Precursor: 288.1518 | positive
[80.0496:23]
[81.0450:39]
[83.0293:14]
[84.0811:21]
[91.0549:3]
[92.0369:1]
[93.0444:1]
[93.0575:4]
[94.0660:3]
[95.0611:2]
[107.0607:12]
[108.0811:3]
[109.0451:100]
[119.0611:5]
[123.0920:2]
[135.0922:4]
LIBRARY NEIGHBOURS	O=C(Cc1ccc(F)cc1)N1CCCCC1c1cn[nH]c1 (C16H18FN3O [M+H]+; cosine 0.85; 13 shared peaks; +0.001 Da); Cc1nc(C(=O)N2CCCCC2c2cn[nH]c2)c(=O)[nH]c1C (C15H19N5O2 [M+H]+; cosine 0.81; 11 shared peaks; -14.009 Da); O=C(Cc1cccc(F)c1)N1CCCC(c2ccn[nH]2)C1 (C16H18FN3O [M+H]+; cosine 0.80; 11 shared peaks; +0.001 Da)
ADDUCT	[M+H]+
CANDIDATE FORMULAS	C13H19F2N3O2 (0.0 ppm), C14H23FNO2P (-1.8 ppm), C16H18FN3O (+3.9 ppm), C11H18F5N3 (+8.5 ppm), C7H22ClN7O3 (-9.5 ppm); 16 CHNOPSFCl formulas within 10 ppm
FORMULA	C16H18FN3O
GROUPS	amide, benzene ring, piperidine, pyrazole, aryl fluoride
NAME	2-(2-fluorophenyl)-1-[2-(1H-pyrazol-4-yl)piperidin-1-yl]ethan-1-one
SMILES	O=C(Cc1ccccc1F)N1CCCCC1c1cn[nH]c1
INSTRUMENT	Bruker timsTOF Pro 2
COLLISION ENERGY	60 eV
